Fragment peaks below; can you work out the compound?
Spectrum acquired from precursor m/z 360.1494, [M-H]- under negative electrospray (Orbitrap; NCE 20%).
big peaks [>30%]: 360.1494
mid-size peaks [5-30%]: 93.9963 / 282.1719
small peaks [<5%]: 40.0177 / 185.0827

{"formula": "C17H23N5O2S", "smiles": "Cc1nc(NC2CCCC2CNS(C)(=O)=O)cc(-c2ccccn2)n1"}
